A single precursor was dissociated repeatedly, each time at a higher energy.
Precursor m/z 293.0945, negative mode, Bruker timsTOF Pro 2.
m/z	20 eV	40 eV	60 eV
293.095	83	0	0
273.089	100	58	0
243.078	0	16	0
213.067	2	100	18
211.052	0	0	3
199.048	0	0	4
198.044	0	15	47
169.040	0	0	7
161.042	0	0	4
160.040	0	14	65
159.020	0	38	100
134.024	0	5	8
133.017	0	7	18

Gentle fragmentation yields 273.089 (C14H13N2O4-) as the main ion, while stronger fragmentation makes 159.020 (C8H3N2O2-) the main ion.
ADDUCT: [M-H]-
FRAGMENTS: 273.089 C14H13N2O4-, 243.078 C13H11N2O3-, 213.067 C12H9N2O2-, 198.044 C11H6N2O2-, 159.020 C8H3N2O2-, 133.017 C7H3NO2-
FORMULA: C14H15FN2O4
SMILES: O=C(NC1(CF)CCOCC1)c1ccc2oc(=O)[nH]c2c1
